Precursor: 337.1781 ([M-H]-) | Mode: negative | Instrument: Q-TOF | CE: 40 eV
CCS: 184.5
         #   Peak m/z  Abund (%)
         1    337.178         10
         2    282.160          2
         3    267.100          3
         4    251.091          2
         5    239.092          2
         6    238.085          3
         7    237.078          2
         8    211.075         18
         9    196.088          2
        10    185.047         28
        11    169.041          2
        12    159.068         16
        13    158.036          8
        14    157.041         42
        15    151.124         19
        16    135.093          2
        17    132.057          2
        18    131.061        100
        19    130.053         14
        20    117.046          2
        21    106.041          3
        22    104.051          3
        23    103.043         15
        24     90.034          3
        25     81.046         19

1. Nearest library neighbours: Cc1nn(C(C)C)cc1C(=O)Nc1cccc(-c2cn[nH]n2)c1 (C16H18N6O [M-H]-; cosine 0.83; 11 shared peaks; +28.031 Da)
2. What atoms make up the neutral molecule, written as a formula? C18H22N6O
3. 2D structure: CCC(CC)n1ncc(C(=O)Nc2cccc(-c3cn[nH]n3)c2)c1C
